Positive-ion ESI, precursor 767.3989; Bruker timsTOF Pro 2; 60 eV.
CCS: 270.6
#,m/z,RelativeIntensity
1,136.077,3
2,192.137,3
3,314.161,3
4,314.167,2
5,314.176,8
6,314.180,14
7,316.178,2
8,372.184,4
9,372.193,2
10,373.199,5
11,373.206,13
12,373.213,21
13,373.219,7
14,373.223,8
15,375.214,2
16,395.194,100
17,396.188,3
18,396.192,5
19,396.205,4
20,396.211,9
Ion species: [2M+Na]+. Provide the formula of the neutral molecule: C21H28N2O4. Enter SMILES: COc1cc(NC(=O)C23CC4CC(CC(NC(C)=O)(C4)C2)C3)cc(OC)c1. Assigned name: N-(3,5-dimethoxyphenyl)-3-acetamidoadamantane-1-carboxamide.
